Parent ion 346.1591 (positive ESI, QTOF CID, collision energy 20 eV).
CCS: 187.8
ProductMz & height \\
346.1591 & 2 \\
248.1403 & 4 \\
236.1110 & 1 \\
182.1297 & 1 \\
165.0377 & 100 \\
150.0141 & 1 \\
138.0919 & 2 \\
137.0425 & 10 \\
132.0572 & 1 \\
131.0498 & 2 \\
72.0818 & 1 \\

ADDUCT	[M+H]+
FORMULA	C18H23N3O2S
PRECURSOR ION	C18H24N3O2S+
FRAGMENTS	248.1403 C13H18N3O2+; 165.0377 C9H9OS+; 137.0425 C8H9S+
GROUPS	amide; thiophene
SMILES	Cc1ccsc1C1CC1C(=O)NC(c1nc(C2CC2)no1)C(C)C
